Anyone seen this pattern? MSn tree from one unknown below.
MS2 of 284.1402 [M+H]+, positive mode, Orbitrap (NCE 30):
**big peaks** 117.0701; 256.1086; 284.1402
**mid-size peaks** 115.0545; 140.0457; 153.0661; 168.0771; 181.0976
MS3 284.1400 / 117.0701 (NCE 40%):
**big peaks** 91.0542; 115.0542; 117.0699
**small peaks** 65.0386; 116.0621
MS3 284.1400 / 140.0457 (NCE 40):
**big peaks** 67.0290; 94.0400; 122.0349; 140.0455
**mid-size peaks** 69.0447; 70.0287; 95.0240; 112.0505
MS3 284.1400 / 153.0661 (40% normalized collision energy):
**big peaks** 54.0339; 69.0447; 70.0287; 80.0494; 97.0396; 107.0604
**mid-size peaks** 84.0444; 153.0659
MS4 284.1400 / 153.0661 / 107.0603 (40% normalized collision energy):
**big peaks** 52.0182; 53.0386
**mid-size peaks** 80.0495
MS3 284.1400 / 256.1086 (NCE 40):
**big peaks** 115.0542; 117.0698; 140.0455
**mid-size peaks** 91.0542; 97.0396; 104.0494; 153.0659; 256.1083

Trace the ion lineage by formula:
C16H18N3O2+, minus C7H9N3O2 gives C9H9+
C16H18N3O2+, minus C11H12 gives C5H6N3O2+
C16H18N3O2+, minus C9H9N gives C7H9N2O2+, minus CH2O2 gives C6H7N2+
C16H18N3O2+, minus C2H4 gives C14H14N3O2+
{"formula": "C16H17N3O2", "smiles": "CCOC(=O)c1cnc(NC2(c3ccccc3)CC2)nc1"}
